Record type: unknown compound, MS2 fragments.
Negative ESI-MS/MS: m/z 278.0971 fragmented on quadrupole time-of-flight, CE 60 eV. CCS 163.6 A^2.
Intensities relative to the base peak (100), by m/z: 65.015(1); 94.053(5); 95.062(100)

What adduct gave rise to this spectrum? [M-H]-. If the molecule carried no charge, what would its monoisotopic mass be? 279.1041. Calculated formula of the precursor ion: C13H16N3O2S-. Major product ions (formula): 95.062 C5H7N2-; 94.053 C5H6N2-. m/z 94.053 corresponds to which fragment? C5H6N2-. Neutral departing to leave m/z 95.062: C8H9NO2S. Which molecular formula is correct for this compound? C13H17N3O2S. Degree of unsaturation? 7. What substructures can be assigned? aniline nitrogen; sulfonamide; benzene ring; pyrazole. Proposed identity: N-(2,4-dimethylphenyl)-3,5-dimethyl-1H-pyrazole-4-sulfonamide. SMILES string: Cc1ccc(NS(=O)(=O)c2c(C)n[nH]c2C)c(C)c1.
